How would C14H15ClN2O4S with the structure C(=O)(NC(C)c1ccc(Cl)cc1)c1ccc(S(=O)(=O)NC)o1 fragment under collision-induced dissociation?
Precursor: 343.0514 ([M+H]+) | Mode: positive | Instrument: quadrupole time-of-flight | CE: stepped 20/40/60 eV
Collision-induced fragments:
strong (>30%): 103.055 139.031
medium (5-30%): 77.039 173.986 205.028
weak (<5%): 98.024
Ion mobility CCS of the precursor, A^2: 181.8
